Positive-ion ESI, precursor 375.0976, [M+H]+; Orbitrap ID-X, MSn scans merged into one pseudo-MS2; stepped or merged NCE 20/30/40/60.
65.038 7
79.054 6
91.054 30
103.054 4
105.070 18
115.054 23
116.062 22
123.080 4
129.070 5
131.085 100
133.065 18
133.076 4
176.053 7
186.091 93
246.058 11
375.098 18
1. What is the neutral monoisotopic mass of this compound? 374.0901
2. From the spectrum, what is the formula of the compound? C19H16F2N2O2S
3. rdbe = 12
4. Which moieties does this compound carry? amide; thioether; benzene ring; aryl fluoride
5. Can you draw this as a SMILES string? Cc1ccc(-c2cnc(SCC(=O)Nc3cc(F)ccc3F)o2)cc1C
